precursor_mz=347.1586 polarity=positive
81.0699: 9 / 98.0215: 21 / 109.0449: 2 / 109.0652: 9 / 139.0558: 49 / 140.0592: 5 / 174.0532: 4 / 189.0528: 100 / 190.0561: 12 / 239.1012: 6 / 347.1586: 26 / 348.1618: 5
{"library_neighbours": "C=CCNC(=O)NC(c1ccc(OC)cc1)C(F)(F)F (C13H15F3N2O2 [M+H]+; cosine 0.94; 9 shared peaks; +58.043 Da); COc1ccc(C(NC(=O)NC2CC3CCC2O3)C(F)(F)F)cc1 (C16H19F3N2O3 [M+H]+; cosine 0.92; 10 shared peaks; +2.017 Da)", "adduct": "[M+H]+", "formula": "C16H21F3N2O3", "fragments": "189.0528 C9H8F3O+; 109.0652 C7H9O+; 98.0215 C2H3F3N+", "smiles": "COc1ccc(C(NC(=O)NC2CCC(O)CC2)C(F)(F)F)cc1", "instrument": "Bruker timsTOF Pro 2", "collision_energy": "20/40/60 eV combined", "ccs": "179.1"}
